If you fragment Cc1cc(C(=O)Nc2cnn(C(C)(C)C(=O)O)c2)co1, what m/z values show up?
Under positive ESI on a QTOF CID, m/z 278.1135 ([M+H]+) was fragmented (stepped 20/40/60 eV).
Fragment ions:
{"ms2": [[81.0346,34],[82.0410,22],[83.0501,28],[109.0294,676],[192.0777,347],[232.1087,999],[278.1142,346]]}
